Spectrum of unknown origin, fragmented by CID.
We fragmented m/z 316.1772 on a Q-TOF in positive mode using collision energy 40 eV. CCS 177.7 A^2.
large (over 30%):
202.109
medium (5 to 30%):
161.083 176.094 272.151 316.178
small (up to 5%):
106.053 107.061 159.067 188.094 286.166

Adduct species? [M+H]+. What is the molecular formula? C16H21N5O2. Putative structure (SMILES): OC1CC(Nc2ccc3nnc(C4CC4)n3n2)C12CCOCC2.
